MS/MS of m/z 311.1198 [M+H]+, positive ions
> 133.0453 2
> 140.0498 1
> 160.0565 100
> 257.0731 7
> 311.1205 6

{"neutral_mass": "310.1118", "formula": "C18H15FN2O2", "fragments": "257.0731 C14H10FN2O2+; 160.0565 C10H7FN+", "smiles": "O=C1C2CC=CCC2C(=O)N1Cc1cc(F)cc2cccnc12", "instrument": "Bruker timsTOF Pro 2", "collision_energy": "40 eV", "ccs": "164.8"}
